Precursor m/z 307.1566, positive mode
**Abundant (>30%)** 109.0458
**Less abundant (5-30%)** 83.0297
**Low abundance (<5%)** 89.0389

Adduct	[M+H]+
Candidate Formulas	C15H19FN4O2 (+0.4 ppm), C15H27FOS2 (+1.9 ppm), C12H23ClF4N2 (+2.4 ppm), C13H24FN2O3P (-5.0 ppm), C13H18F4N4 (+8.4 ppm); 27 CHNOPSFCl formulas within 10 ppm
Formula	C15H19FN4O2
Precursor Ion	C15H20FN4O2+
Fragments	109.0458 C7H6F+
Smiles	Cn1cc(CN(CCCC(=O)O)Cc2ccc(F)cc2)nn1
Instrument	Bruker timsTOF Pro 2
Collision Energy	60 eV
Ccs	168.1
